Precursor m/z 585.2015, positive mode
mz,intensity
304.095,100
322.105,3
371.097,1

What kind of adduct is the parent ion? [2M+Na]+. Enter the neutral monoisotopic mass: 281.1063. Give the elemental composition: C14H16FNO4. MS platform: Bruker timsTOF Pro 2. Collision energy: 20 eV. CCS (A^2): 225.8.
